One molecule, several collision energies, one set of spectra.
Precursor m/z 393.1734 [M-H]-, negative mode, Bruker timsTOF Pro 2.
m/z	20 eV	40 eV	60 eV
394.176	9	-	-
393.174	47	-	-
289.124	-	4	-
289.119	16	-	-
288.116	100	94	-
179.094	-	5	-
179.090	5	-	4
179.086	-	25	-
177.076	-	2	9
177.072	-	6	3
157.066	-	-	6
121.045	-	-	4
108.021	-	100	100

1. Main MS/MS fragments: 288.116 C15H15FN3O2-
2. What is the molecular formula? C22H23FN4O2
3. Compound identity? 4-(4-fluorophenyl)-N-{1-[2-(pyridin-4-yl)ethyl]-1H-pyrazol-3-yl}oxane-4-carboxamide
4. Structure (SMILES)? O=C(Nc1ccn(CCc2ccncc2)n1)C1(c2ccc(F)cc2)CCOCC1
